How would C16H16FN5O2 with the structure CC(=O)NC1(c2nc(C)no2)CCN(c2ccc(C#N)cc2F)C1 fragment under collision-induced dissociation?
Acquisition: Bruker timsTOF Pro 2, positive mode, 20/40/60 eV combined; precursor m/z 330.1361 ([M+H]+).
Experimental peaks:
#1 ion 83.0246: 76
#2 ion 85.0401: 38 [C3H5N2O+]
#3 ion 140.0502: 21
#4 ion 147.0357: 25 [C8H4FN2+]
#5 ion 149.0515: 61 [C8H6FN2+]
#6 ion 176.0624: 36
#7 ion 187.0677: 263 [C11H8FN2+]
#8 ion 204.0936: 999 [C11H11FN3+]
#9 ion 246.1042: 72 [C13H13FN3O+]
#10 ion 271.0999: 106 [C14H12FN4O+]
#11 ion 288.1261: 450 [C14H15FN5O+]
#12 ion 330.1367: 467 [C16H17FN5O2+]
